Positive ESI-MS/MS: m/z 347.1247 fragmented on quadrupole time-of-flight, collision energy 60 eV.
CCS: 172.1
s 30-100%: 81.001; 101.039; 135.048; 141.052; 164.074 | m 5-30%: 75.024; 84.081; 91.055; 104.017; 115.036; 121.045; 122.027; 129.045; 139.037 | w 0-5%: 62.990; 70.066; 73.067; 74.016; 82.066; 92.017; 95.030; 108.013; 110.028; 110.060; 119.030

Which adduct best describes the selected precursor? [M+H]+. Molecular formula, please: C15H20F2N2O3S. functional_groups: urea, benzene ring, aryl fluoride. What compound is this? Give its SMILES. CC1CN(C(=O)NC(C)c2cccc(F)c2F)CCS(=O)(=O)C1.
